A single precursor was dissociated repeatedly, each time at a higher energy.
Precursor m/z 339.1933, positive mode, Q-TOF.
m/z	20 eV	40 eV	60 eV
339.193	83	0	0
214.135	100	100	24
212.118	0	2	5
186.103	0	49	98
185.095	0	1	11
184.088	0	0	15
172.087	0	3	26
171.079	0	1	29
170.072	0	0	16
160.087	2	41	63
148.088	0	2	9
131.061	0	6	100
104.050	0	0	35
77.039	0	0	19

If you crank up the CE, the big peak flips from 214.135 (C13H16N3+) to 131.061 (C8H7N2+).
Ion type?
[M+H]+
Assigned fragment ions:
214.135 C13H16N3+, 186.103 C11H12N3+, 184.088 C11H10N3+, 172.087 C10H10N3+, 170.072 C10H8N3+, 160.087 C9H10N3+, 131.061 C8H7N2+, 104.050 C7H6N+
Proposed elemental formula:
C18H22N6O
Report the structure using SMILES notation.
CNC(=O)c1ccn(C2CCCN(c3cc(C)nc(C)c3C#N)C2)n1
